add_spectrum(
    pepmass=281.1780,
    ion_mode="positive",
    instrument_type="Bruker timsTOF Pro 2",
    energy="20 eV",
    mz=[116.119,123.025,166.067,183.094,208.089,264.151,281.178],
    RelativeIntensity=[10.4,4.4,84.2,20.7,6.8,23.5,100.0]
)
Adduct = [M+H]+
Neutral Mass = 280.1699
Precursor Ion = C14H22FN4O+
Fragments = 264.151 C14H19FN3O+; 208.089 C10H11FN3O+; 166.067 C9H9FNO+; 123.025 C7H4FO+; 116.119 C5H14N3+
Neutral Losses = H3N (ammonia) to 264.151
Formula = C14H21FN4O
Rdbe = 6
Groups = amide, guanidine, benzene ring, aryl fluoride
Smiles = CC(C)CNC(N)=NCCNC(=O)c1ccc(F)cc1
